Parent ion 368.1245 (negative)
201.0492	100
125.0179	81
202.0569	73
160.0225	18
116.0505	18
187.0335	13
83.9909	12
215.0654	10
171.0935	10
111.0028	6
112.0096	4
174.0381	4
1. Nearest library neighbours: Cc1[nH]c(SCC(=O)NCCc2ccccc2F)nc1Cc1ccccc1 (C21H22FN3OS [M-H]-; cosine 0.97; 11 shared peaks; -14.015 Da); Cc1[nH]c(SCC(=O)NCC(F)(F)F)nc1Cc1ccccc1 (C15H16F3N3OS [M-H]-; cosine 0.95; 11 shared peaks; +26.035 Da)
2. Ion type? [M-H]-
3. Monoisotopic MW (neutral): 369.1311
4. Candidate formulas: C8H23F3N7O2PS (-1.6 ppm), C20H20FN3OS (+1.8 ppm), C18H22F2NO3P (+3.4 ppm), C9H20ClF4N7O2 (+4.0 ppm), C8H20F4N7O3P (+4.4 ppm); 92 CHNOPSFCl formulas within 10 ppm
5. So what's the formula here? C20H20FN3OS
6. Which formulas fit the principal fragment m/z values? 202.0569 C11H10N2S-, 201.0492 C11H9N2S-, 125.0179 C5H5N2S-
7. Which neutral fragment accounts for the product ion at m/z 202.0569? C9H9FNO
8. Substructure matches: amide; thioether; benzene ring; imidazole; aryl fluoride
9. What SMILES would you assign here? Cc1[nH]c(SCC(=O)NCc2ccccc2F)nc1Cc1ccccc1
10. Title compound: 2-[(4-benzyl-5-methyl-1H-imidazol-2-yl)sulfanyl]-N-[(2-fluorophenyl)methyl]acetamide
11. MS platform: Bruker timsTOF Pro 2
12. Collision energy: 60 eV
13. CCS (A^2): 186.3
